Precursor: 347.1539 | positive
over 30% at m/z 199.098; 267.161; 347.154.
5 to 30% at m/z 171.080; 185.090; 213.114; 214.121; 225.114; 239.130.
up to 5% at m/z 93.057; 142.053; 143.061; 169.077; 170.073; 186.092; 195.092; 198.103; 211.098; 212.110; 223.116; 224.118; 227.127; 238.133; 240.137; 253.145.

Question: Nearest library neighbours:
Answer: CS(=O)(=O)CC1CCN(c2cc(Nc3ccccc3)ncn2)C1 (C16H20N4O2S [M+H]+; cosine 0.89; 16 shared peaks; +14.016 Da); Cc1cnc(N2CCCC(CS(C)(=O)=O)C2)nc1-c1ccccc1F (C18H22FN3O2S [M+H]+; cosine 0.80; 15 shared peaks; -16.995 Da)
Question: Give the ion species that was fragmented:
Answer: [M+H]+
Question: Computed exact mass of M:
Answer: 346.1463
Question: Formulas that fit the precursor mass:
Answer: C17H22N4O2S (+0.8 ppm), C10H25ClFN6O2P (+4.9 ppm), C14H26N4O2S2 (-8.9 ppm), C21H24ClFO (-9.7 ppm), C10H23FN4O8 (-9.7 ppm); 68 CHNOPSFCl formulas within 10 ppm
Question: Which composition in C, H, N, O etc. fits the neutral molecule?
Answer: C17H22N4O2S
Question: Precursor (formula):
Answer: C17H23N4O2S+
Question: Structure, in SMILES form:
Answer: CS(=O)(=O)C1CCCN(c2cc(Nc3ccccc3)ncn2)CC1
Question: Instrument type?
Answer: Bruker timsTOF Pro 2
Question: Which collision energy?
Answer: stepped 20/40/60 eV
Question: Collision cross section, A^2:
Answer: 181.0
